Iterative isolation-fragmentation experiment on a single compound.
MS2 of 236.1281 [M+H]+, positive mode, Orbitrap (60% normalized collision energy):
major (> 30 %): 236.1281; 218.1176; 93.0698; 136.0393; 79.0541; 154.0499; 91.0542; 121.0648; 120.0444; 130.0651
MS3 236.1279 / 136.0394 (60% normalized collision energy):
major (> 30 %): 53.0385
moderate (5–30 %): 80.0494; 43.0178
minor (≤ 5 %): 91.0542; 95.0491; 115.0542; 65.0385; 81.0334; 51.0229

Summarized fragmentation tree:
C13H18NO3+, minus C6H12O gives C7H6NO2+
Which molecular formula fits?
C13H17NO3
Translate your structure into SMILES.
CC(C)C1CCc2[nH]c(=O)c(C(=O)O)cc2C1
